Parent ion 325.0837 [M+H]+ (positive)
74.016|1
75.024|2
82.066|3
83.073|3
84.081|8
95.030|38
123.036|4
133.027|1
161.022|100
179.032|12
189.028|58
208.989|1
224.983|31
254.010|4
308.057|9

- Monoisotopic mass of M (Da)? 324.0755
- What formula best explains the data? C12H15F3N2O3S
- Sum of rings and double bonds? 5
- What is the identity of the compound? 1-{1-[3-(trifluoromethoxy)benzenesulfonyl]pyrrolidin-2-yl}methanamine
- Proposed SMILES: NCC1CCCN1S(=O)(=O)c1cccc(OC(F)(F)F)c1
- Instrument: Bruker timsTOF Pro 2
- CE: 40 eV
- Collision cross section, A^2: 170.8
